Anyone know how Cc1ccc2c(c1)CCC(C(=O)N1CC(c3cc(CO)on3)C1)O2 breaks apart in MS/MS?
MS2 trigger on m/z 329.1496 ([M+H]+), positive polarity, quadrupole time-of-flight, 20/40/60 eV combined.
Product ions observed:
329.151/0.57 C18H21N2O4+
301.155/0.11 C17H21N2O3+
209.093/0.09 C10H13N2O3+
155.083/0.53 C7H11N2O2+
147.082/1.00 C10H11O+
132.058/0.07 C9H8O+
129.071/0.03 C10H9+
126.056/0.11 C6H8NO2+
121.066/0.04 C8H9O+
119.087/0.48 C9H11+
117.071/0.10 C9H9+
91.056/0.19 C7H7+
